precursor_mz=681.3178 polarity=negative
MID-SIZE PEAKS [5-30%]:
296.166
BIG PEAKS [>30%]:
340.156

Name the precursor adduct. [2M-H]-
Q: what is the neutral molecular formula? C20H23NO4
Peak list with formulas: 340.156 C20H22NO4-, 296.166 C19H22NO2-
Deduced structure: CC1CC(C(=O)NC(C)(C)c2ccc3ccccc3c2)OC1C(=O)O
Known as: rac-(2R,3R,5R)-3-methyl-5-{[2-(naphthalen-2-yl)propan-2-yl]carbamoyl}oxolane-2-carboxylic acid
MS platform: Bruker timsTOF Pro 2
CE: 60 eV
CCS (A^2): 261.6
